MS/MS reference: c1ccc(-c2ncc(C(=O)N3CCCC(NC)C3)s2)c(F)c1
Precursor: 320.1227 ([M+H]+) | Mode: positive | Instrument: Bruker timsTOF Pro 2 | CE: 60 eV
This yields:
{"ms2": [[134.041, 62], [151.002, 57], [178.013, 999, "C9H5FNS+"]]}
